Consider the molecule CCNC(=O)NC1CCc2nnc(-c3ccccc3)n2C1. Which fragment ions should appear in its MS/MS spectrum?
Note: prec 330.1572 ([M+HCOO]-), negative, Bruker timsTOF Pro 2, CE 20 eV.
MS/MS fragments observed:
| Peak | Mass | RelativeIntensity |
| ----- | ----- | ----- |
| 1 | 87.0568 | 5 |
| 2 | 213.1147 | 82 |
| 3 | 239.0953 | 7 |
| 4 | 284.1517 | 100 |
CCS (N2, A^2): 182.6
